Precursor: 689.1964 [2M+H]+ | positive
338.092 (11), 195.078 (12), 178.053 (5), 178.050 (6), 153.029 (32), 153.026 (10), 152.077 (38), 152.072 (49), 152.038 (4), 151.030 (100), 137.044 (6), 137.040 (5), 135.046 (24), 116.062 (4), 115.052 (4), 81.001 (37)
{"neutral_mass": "344.0961", "formula": "C15H21ClN2O3S", "fragments": "151.030 C9H8Cl+; 135.046 C5H11O2S+; 81.001 CH5O2S+", "smiles": "CC(CCS(C)(=O)=O)NC(=O)NC1CCc2cc(Cl)ccc21", "instrument": "Bruker timsTOF Pro 2", "collision_energy": "60 eV", "ccs": "252.7"}
